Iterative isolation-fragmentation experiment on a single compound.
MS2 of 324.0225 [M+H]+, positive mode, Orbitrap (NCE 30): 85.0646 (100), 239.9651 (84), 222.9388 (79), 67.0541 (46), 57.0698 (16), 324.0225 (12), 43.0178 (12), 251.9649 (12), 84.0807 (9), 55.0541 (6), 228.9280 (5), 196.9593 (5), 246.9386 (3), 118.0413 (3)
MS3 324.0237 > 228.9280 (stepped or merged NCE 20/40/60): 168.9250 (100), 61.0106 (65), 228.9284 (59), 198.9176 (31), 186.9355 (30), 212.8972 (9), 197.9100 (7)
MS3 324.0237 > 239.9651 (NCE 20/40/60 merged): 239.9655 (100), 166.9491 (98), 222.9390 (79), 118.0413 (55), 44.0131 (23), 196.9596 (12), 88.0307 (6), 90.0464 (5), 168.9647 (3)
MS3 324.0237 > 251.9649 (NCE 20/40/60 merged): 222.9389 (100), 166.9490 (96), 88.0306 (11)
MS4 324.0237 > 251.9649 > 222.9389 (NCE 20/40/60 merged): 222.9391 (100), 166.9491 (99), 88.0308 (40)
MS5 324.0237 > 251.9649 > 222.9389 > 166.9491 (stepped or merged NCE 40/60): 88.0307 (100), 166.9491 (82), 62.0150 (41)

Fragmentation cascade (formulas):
C14H15BrNO3+ -(C5H8O)-> C9H7BrNO2+
C14H15BrNO3+ -(C4H8O)-> C10H7BrNO2+ -(CH3N)-> C9H4BrO2+ -(C2O2)-> C7H4Br+
Q: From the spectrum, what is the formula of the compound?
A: C14H14BrNO3
Q: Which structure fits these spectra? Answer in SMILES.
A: O=C(NCC1CCCO1)c1cc2cc(Br)ccc2o1
